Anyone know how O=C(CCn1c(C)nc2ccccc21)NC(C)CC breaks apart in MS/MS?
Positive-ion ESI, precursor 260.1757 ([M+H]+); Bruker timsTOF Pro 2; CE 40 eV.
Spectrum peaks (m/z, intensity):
    [72.045]=100
    [92.050]=6
    [128.107]=24
    [133.077]=74
    [145.076]=6
    [260.175]=3
Collision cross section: 162.1
